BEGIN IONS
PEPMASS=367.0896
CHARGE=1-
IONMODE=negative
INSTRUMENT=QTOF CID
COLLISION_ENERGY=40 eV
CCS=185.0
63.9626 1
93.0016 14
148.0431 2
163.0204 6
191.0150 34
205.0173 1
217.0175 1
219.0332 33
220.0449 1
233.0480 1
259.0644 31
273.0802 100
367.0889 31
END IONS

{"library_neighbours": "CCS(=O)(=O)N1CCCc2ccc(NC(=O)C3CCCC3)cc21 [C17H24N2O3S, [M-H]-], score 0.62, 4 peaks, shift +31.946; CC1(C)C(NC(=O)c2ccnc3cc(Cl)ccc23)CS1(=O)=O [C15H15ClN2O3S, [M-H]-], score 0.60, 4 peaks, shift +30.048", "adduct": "[M-H]-", "formula": "C17H21ClN2O3S", "fragments": "273.0802 C15H14ClN2O-, 259.0644 C14H12ClN2O-, 219.0332 C11H8ClN2O-, 93.0016 C2H5O2S-", "rdbe": "8", "smiles": "CCS(=O)(=O)C1CCN(C(=O)c2c(C)[nH]c3ccc(Cl)cc23)CC1"}
